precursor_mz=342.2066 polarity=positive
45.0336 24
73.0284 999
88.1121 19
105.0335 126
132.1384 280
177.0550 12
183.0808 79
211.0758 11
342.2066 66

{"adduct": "[M]+", "formula": "C21H28NO3+", "fragments": "132.1384 C7H18NO+, 105.0335 C7H5O+, 73.0284 C3H5O2+", "class": "Diphenylmethanes", "smiles": "CC[N+](C)(CC)CCOC(=O)C(O)(c1ccccc1)c1ccccc1", "name": "Methylbenactyzium", "instrument": "Orbitrap ID-X", "collision_energy": "30% (normalized)"}
